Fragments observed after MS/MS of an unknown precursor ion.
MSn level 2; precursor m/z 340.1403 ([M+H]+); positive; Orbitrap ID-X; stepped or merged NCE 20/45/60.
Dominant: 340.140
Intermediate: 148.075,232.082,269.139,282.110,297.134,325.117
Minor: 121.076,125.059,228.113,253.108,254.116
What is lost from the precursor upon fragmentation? CH3 (a methyl radical) to 325.117
What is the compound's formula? C17H17N5O3
Putative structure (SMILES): COc1cccc(-n2c(C)c(C)n3c4c(=O)[nH]c(=O)n(C)c4nc23)c1
